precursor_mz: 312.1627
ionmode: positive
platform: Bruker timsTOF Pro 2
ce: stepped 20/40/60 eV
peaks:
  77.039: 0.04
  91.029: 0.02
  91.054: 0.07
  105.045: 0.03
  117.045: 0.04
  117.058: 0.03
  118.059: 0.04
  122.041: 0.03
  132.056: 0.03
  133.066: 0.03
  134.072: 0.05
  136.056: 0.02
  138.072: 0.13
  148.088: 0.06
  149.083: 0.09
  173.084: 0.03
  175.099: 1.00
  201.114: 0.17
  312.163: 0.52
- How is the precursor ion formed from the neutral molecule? [M+H]+
- How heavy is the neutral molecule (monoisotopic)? 311.1546
- Which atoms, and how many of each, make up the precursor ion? C17H19FN5+
- Fragment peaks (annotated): 201.114 C11H13N4+; 175.099 C9H11N4+; 149.083 C7H9N4+; 148.088 C8H10N3+; 138.072 C8H9FN+
- Annotate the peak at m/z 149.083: C7H9N4+
- For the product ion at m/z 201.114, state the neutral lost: C6H6FN
- Which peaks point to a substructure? 77.039 = phenyl
- Composition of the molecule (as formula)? C17H18FN5
- Unsaturation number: 11
- Identify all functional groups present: aniline nitrogen; nitrile; benzene ring; piperazine; aryl fluoride
- Give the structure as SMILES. Cc1nnc(N2CCN(c3ccccc3F)CC2)c(C#N)c1C
